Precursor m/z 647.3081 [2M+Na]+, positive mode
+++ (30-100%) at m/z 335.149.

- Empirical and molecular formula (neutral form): C17H20N4O2
- MS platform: Bruker timsTOF Pro 2
- Which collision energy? 20/40/60 eV combined
- Collision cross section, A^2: 245.1
